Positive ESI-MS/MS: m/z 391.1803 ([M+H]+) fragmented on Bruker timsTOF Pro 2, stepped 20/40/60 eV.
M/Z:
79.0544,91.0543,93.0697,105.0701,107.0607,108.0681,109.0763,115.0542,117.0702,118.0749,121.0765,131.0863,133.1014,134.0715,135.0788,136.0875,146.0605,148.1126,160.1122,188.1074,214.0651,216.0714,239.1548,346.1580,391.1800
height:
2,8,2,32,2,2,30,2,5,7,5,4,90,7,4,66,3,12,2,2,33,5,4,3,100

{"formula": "C19H26N4O3S", "smiles": "CC(C)c1ccc(CNC(=O)C2c3cnn(C)c3CCN2S(C)(=O)=O)cc1"}
